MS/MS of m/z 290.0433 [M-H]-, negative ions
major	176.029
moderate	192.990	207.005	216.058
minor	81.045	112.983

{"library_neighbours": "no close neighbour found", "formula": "C13H13N3OS2", "fragments": "207.005 C9H7N2S2-, 192.990 C8H5N2S2-", "groups": "amide, thioether, benzene ring", "smiles": "C=CCNC(=O)CSc1nc(-c2ccccc2)ns1", "instrument": "Bruker timsTOF Pro 2", "collision_energy": "stepped 20/40/60 eV", "ccs": "167.8"}
